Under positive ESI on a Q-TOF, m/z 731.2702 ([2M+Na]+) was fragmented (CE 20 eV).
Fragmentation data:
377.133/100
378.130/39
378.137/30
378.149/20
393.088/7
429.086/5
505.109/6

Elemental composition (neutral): C20H22N2O2S
